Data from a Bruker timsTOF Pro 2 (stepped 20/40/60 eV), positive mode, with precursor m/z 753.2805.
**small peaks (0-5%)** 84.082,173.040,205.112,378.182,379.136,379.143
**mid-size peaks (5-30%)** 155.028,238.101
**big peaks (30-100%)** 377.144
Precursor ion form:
[2M+H]+
Molecule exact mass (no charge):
376.1369
Which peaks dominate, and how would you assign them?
377.144 C18H22FN4O2S+, 238.101 C11H16N3OS+, 155.028 C6H7N2OS+
Elemental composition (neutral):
C18H21FN4O2S
Hydrogen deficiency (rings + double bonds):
10
Enter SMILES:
CCNc1nc(C(=O)N2CCC(NC(=O)c3ccccc3F)CC2)cs1
